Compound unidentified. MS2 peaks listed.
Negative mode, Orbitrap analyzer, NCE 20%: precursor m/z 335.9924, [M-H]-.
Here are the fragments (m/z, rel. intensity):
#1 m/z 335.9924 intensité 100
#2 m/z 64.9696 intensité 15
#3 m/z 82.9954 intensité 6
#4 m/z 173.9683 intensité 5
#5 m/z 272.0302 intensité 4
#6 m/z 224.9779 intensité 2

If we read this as [M-H]-, the neutral should be 335.9924 + 1.0073 = 336.9997 Da.
Mass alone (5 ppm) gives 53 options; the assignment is C15H12ClNO2S2, error -0.4 ppm, RDBE 10.
Diagnostic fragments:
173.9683 C5H4NO2S2-, loss of C10H7Cl
82.9954 C4H3S-, loss of C11H8ClNO2S
64.9696 HO2S-, loss of C15H10ClNS
Portions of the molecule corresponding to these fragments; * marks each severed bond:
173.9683 *S(=O)(=O)NCc1cccs1
82.9954 *c1cccs1
The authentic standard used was [(4-chloronaphthyl)sulfonyl](2-thienylmethyl)amine, C15H12ClNO2S2, SMILES O=S(=O)(NCc1cccs1)c1ccc(Cl)c2ccccc12.
